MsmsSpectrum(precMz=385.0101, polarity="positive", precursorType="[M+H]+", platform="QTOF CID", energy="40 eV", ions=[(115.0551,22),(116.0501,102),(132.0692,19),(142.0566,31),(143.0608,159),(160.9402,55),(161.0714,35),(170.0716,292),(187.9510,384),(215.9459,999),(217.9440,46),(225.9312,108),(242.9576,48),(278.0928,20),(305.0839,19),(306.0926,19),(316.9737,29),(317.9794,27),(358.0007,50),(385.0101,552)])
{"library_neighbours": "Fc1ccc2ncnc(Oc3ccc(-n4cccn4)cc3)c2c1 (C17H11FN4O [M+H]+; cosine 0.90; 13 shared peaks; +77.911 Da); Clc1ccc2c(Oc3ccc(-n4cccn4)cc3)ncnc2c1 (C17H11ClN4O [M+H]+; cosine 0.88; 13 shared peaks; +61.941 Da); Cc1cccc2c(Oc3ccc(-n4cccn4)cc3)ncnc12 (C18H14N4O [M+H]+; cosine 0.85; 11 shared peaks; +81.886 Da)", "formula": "C17H10BrFN4O", "fragments": "242.9576 C8H5BrFN2O+; 225.9312 C8H2BrFNO+; 143.0608 C9H7N2+", "smiles": "c1(Br)cc2c(Oc3ccc(-n4cccn4)cc3)ncnc2cc1F"}
